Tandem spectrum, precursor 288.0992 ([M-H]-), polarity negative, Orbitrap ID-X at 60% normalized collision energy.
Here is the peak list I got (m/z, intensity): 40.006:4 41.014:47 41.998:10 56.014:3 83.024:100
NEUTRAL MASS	289.1063
FRAGMENTS	83.024 C3H3N2O-; 41.998 CNO-; 41.014 CHN2-; 40.006 CN2-
FORMULA	C14H15N3O4
SMILES	OC(=O)c1cccc(C(=O)NC(CC)c2noc(C)n2)c1
